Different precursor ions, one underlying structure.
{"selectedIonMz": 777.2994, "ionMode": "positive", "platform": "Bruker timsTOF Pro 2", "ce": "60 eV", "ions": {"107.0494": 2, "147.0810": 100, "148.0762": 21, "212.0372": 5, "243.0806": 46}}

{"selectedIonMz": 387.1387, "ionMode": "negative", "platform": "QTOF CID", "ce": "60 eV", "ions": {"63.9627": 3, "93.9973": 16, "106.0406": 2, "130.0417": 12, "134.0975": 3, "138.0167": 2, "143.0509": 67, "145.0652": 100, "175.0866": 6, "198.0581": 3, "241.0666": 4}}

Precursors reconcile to 388.1461 from 777.2994 as [2M+H]+; 388.1460 from 387.1387 as [M-H]-.
{"formula": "C20H24N2O4S", "fragments": "from the [2M+H]+ precursor, 212.0372 C9H10NO3S+; 148.0762 C9H10NO+; 147.0810 C10H11O+", "smiles": "O=S(=O)(NC)c1cc(C(=O)NC2CCCc3c(O)cccc32)cc(C)c1C"}
